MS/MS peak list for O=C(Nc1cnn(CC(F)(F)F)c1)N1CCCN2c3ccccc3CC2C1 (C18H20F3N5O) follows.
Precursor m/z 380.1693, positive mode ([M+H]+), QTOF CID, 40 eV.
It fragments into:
<5%: 130.065,172.113,187.088,215.119. 5-30%: 132.081,170.097,187.123,192.039. >30%: 144.081,146.097,161.108,189.139.
CCS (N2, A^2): 186.6
